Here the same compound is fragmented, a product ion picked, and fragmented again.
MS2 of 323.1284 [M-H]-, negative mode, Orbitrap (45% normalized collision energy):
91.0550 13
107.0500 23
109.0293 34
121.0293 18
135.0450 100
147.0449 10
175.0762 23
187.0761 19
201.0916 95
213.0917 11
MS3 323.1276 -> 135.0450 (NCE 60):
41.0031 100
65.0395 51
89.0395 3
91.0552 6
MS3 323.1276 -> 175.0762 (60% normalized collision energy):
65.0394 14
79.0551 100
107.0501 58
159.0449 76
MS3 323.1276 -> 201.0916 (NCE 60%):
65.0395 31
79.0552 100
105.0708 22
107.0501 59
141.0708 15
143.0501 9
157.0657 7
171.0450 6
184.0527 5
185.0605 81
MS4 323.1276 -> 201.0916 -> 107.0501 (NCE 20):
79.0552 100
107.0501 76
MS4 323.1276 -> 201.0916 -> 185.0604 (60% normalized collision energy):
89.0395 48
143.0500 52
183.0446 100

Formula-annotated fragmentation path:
C20H19O4- -(C12H12O2)-> C8H7O2-
C20H19O4- -(C9H8O2)-> C11H11O2-
C20H19O4- -(C7H6O2)-> C13H13O2- -(C6H6O)-> C7H7O-
C20H19O4- -(C7H6O2)-> C13H13O2- -(CH4)-> C12H9O2-
{"formula": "C20H20O4", "np_class": "Shikimates and Phenylpropanoids / Isoflavonoids / Isoflavanones", "smiles": "CC1(C)C=Cc2c(ccc3c2OCC(c2ccc(O)cc2O)C3)O1", "name": "Glabridin", "main_family": "Fabaceae"}
